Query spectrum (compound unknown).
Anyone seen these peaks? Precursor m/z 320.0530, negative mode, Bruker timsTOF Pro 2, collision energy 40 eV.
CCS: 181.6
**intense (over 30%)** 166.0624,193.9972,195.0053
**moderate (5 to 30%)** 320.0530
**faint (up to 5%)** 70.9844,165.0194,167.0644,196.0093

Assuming [M-H]-, what neutral mass results? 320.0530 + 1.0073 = 321.0603 Da.
Formula: C14H15N3O2S2, -0.9 ppm, RDBE 9 (one of 75 candidates at 10 ppm).
What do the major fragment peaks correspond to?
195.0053 C8H7N2S2-, loss of C6H7NO2
193.9972 C8H6N2S2-, loss of C6H8NO2
Formula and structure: C14H15N3O2S2; Cc1ccc(-c2csc(NC(=O)CN3CCCC3=O)n2)s1
